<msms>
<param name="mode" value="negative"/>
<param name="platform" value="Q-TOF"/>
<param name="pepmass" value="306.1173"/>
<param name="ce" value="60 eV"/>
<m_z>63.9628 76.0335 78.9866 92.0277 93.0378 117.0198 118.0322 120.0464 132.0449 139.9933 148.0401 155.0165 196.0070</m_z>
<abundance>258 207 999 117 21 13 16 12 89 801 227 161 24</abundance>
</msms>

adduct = [M-H]-
candidate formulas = C16H21NO3S (+1.2 ppm), C7H20F2N5O4P (+8.1 ppm), C9H21F3N3O3P (-8.7 ppm), C12H23ClN3O2P (+9.6 ppm), C12H17N7OS (+9.9 ppm); 33 CHNOPSFCl formulas within 10 ppm
formula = C16H21NO3S
smiles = CS(=O)(=O)c1ccc(C(=O)NCCC2=CCCCC2)cc1
